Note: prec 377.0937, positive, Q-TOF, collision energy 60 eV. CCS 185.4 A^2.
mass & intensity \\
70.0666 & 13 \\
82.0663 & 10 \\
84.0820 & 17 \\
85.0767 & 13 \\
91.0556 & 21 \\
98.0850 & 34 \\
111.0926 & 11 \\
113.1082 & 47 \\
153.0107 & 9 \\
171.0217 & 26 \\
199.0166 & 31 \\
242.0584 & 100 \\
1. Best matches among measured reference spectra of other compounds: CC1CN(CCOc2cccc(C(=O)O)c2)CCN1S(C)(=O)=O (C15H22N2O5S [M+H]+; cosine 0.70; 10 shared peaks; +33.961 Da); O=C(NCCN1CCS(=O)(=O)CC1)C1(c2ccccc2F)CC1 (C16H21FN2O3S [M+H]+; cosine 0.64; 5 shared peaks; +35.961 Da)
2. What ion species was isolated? [M+H]+
3. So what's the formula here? C15H21ClN2O5S
4. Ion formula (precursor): C15H22ClN2O5S+
5. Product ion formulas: 242.0584 C11H13ClNO3+, 113.1082 C6H13N2+, 98.0850 C5H10N2+, 84.0820 C5H10N+, 70.0666 C4H8N+
6. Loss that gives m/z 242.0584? C4H9NO2S
7. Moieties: carboxylic acid; tertiary amine; sulfonamide; benzene ring; piperazine; aryl chloride
8. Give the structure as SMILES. CC1CN(CCOc2ccc(C(=O)O)cc2Cl)CCN1S(C)(=O)=O
